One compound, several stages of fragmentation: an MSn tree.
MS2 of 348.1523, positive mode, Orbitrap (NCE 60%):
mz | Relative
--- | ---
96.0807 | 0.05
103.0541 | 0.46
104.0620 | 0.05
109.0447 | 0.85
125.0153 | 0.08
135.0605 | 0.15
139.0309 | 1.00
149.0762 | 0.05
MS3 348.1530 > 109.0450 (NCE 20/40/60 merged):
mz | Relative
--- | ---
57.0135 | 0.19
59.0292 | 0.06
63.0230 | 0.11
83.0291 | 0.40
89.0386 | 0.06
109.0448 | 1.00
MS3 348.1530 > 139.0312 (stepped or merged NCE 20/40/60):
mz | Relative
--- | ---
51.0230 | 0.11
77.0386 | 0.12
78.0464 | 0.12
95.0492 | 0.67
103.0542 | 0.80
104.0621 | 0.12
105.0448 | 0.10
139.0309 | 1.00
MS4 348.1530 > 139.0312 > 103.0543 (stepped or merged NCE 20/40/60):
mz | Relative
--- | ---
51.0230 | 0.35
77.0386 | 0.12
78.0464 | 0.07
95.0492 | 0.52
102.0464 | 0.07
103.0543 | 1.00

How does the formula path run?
C20H24ClFNO+ -(C13H18ClNO)-> C7H6F+
C20H24ClFNO+ -(C12H16FNO)-> C8H8Cl+ -(ClH)-> C8H7+
adduct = [M+H]+
formula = C20H23ClFNO
class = Organoheterocyclic compounds > Piperidines > Benzylpiperidines
smiles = C(O)(CN1CCC(Cc2ccc(F)cc2)CC1)c1ccc(Cl)cc1
name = Eliprodil
